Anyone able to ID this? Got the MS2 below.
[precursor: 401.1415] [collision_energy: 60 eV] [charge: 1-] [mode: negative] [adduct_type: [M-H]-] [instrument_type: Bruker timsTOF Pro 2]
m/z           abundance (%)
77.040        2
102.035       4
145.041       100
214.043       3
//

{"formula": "C23H19FN4O2", "smiles": "O=C(NC1(c2noc(-c3cnc4c(F)cccc4c3)n2)CCCC1)c1ccccc1"}
